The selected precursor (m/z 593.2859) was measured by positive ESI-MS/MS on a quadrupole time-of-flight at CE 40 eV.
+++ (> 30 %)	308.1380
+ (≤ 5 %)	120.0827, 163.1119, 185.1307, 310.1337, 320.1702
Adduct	[2M+Na]+
Neutral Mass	285.1477
Formula	C16H19N3O2
Smiles	CCc1ccc2nc(CC(=O)N3CCCC3)[nH]c(=O)c2c1
